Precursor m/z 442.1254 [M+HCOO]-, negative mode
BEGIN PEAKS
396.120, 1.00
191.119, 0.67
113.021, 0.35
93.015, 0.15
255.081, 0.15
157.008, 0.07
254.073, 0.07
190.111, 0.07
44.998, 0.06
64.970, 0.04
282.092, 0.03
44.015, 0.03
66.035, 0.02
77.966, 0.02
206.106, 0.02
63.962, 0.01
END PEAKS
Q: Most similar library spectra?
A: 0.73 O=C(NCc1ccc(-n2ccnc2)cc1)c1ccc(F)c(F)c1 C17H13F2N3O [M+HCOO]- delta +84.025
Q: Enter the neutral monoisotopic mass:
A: 397.1272
Q: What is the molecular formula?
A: C18H21F2N3O3S
Q: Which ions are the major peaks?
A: 396.120 C18H20F2N3O3S-; 255.081 C11H15N2O3S-; 191.119 C11H15N2O-; 113.021 C6H3F2-; 93.015 C6H2F-
Q: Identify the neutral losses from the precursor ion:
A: CH2O2 (formic acid from the adduct) to 396.120
Q: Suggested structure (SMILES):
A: CC(C)CN1CCn2cc(S(=O)(=O)NCc3ccc(F)cc3F)cc2C1=O
Q: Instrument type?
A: Orbitrap ID-X
Q: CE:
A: stepped or merged NCE 15/20/60
